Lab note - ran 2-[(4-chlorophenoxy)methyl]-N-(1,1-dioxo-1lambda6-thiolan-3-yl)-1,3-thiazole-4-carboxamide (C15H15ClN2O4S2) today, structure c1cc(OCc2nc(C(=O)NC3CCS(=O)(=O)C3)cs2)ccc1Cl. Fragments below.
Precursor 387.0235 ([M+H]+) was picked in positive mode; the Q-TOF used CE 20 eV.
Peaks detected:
# >30%
251.9886 [C11H7ClNO2S+],259.0212 [C9H11N2O3S2+],387.0239 [C15H16ClN2O4S2+]
# 5-30%
369.0135 [C15H14ClN2O3S2+]
# <5%
251.0046 [C11H8ClN2OS+],269.9994
